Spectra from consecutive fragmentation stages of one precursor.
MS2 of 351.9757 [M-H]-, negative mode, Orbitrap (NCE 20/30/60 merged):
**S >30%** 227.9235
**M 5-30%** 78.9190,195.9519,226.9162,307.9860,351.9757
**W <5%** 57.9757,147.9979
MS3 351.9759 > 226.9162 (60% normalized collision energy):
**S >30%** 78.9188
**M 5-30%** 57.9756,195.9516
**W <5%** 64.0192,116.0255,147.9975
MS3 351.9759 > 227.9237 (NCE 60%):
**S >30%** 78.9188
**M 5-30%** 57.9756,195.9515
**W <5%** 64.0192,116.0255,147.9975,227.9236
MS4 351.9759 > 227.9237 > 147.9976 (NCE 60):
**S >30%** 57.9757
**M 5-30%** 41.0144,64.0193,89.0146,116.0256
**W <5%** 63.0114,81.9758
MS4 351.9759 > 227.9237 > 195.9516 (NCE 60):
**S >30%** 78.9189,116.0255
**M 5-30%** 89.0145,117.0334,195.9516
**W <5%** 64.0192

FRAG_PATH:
C13H11BrN3O2S- -(C7H8O2)-> C6H3BrN3S- -(BrH)-> C6H2N3S-
C13H11BrN3O2S- -(C7H8O2)-> C6H3BrN3S- -(S)-> C6H3BrN3-
What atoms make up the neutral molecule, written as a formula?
C13H12BrN3O2S
Please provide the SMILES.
Brc1cnc2nc(SCC3CC4(CC4)C(=O)O3)[nH]c2c1
